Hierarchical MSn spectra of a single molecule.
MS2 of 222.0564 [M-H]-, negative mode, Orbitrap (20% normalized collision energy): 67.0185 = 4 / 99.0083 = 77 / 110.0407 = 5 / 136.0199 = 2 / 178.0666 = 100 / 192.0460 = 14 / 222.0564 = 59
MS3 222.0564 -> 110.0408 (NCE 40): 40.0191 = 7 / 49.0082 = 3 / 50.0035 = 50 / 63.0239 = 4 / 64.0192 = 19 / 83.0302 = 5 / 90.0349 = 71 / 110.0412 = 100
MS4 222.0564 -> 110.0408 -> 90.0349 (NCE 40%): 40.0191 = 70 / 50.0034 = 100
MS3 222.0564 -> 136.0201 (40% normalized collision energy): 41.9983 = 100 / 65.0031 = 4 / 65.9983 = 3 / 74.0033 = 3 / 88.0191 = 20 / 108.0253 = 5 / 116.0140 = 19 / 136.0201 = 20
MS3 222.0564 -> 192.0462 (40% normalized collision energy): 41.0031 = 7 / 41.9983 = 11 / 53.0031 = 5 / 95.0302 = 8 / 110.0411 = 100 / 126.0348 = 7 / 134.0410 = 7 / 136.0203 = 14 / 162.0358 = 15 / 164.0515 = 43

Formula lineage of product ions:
C11H9FNO3- -(C5H4O3)-> C6H5FN- -(FH)-> C6H4N-
C11H9FNO3- -(C4H6O2)-> C7H3FNO-
C11H9FNO3- -(CH2O)-> C10H7FNO2-
Formula: C11H10FNO3
Smiles: O=C(O)C1CC(=O)N(c2ccc(F)cc2)C1
